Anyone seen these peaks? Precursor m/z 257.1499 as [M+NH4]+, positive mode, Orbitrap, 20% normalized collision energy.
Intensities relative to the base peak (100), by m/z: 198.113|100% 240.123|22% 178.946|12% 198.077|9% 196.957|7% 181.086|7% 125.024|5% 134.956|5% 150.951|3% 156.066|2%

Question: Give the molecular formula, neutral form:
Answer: C12H17NO4
Question: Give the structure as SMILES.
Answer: COc1cc(C(NC(C)=O)C(C)C)oc(=O)c1
Question: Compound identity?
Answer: Campyrone C
